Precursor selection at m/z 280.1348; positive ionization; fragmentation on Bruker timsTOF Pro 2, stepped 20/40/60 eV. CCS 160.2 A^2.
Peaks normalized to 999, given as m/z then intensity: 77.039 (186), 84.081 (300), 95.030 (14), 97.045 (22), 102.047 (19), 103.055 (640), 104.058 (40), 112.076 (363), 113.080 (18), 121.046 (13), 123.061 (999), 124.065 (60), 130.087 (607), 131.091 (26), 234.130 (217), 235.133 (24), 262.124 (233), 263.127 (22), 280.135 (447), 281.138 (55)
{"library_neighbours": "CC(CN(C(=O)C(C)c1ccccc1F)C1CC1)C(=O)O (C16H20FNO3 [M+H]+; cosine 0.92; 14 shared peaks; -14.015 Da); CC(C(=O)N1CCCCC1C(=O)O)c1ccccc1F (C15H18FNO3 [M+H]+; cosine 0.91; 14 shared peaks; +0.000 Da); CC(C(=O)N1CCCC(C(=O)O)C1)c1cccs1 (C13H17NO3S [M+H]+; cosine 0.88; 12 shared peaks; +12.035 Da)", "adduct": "[M+H]+", "candidate_formulas": "C8H18FN7OS (-0.8 ppm), C15H18FNO3 (+1.6 ppm), C12H23Cl2N3 (+2.2 ppm), C10H19ClFN5O (+4.7 ppm), C10H21N3O4S (+8.0 ppm); 17 CHNOPSFCl formulas within 10 ppm", "formula": "C15H18FNO3", "precursor_ion": "C15H19FNO3+", "neutral_losses": "H2O (water) to 262.124, CH2O2 (formic acid (or H2O + CO)) to 234.130", "smiles": "CC(C(=O)N1CCCC(C(=O)O)C1)c1cccc(F)c1"}
